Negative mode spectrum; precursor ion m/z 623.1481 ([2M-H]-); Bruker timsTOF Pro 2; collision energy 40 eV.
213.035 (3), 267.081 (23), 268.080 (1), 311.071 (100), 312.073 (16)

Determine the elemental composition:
C13H16N2O5S
Ion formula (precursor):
C26H31N4O10S2-
How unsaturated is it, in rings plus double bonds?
7
What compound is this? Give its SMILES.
Cc1ccc(S(=O)(=O)N2CCC(C(=O)O)C2)cc1C(N)=O
